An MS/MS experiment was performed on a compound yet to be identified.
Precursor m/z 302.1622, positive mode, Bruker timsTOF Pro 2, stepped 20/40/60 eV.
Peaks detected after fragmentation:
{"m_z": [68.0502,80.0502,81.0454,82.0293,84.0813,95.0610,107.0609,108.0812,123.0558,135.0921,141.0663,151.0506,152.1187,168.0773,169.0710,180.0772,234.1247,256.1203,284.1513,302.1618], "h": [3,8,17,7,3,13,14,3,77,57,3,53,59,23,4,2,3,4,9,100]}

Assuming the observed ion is [M+H]+, M is 302.1622 - 1.0073 = 301.1549 Da.
Neutral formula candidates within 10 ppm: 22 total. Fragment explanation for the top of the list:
C12H20FN5O3 -0.3 ppm, 96%
C13H24N3O3P -2.0 ppm, 95%
C15H19N5O2 +3.5 ppm, 99%
C12H23N5O2S -7.7 ppm, 95%
With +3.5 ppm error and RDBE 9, C15H19N5O2 fits the fragments better than the alternatives.
MS2 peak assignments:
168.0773 C7H10N3O2+, loss of C8H10N2
152.1187 C8H14N3+, loss of C7H6N2O2
151.0506 C7H7N2O2+, loss of C8H13N3
135.0921 C8H11N2+, loss of C7H9N3O2
123.0558 C6H7N2O+, loss of C9H13N3O
107.0609 C6H7N2+, loss of C9H13N3O2
81.0454 C4H5N2+, loss of C11H15N3O2
Everything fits Cc1nc(C(=O)N2CCCCC2c2cn[nH]c2)c(=O)[nH]c1C, a C15H19N5O2 molecule.
